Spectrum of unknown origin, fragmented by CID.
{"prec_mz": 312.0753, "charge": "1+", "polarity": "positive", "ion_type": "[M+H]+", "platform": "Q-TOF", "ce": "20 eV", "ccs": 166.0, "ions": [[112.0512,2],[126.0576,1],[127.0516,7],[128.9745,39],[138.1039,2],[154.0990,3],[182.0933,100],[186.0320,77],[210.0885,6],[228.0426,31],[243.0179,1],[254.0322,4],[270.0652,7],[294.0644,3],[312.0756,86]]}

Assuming [M+H]+, subtracting the adduct gives 312.0753 - 1.0073 = 311.0680 Da for the neutral.
Elemental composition C13H14ClN3O4 (+2.4 ppm, RDBE 8), picked from 60 formulas within 10 ppm.
Fragment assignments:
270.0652 C11H13ClN3O3+, loss of C2H2O
254.0322 C10H9ClN3O3+, loss of C3H6O
228.0426 C10H11ClNO3+, loss of C3H4N2O
210.0885 C9H12N3O3+, loss of C4H3ClO
186.0320 C8H9ClNO2+, loss of C5H6N2O2
182.0933 C8H12N3O2+, loss of C5H3ClO2
128.9745 C5H2ClO2+, loss of C8H13N3O2
127.0516 C5H7N2O2+, loss of C8H8ClNO2
Confirmed: Cc1nnc(C2CN(C(=O)c3ccc(Cl)o3)CC(C)O2)o1 (C13H14ClN3O4).
